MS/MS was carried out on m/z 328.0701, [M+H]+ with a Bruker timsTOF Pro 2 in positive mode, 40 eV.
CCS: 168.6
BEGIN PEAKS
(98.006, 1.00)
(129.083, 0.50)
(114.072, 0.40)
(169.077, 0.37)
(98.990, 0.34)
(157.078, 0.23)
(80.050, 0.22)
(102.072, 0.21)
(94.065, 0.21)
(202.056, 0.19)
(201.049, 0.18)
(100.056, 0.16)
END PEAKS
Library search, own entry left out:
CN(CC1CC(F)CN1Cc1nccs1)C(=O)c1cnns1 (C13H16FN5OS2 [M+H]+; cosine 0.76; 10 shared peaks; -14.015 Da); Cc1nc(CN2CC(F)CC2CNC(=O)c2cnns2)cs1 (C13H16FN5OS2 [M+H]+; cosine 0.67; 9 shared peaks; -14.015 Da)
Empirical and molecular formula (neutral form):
C12H14FN5OS2
Tentative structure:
O=C(NCC1CC(F)CN1Cc1nccs1)c1cnns1
What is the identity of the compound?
N-{[(2S,4S)-4-fluoro-1-[(1,3-thiazol-2-yl)methyl]pyrrolidin-2-yl]methyl}-1,2,3-thiadiazole-5-carboxamide
